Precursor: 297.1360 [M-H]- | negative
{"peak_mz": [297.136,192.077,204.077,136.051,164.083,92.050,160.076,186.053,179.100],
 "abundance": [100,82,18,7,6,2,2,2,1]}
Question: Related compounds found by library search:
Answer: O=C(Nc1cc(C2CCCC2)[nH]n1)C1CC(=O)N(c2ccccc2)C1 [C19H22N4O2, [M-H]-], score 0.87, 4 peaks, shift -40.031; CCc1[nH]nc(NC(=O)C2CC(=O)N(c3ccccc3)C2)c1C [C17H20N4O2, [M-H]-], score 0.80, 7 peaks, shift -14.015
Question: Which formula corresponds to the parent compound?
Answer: C16H18N4O2
Question: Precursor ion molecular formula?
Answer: C16H17N4O2-
Question: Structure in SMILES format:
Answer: Cc1n[nH]c(C)c1NC(=O)C1CC(=O)N(c2ccccc2)C1
Question: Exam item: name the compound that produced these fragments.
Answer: N-(3,5-dimethyl-1H-pyrazol-4-yl)-5-oxo-1-phenylpyrrolidine-3-carboxamide
Question: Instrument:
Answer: Bruker timsTOF Pro 2
Question: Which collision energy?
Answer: 20 eV
Question: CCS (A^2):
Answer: 173.4
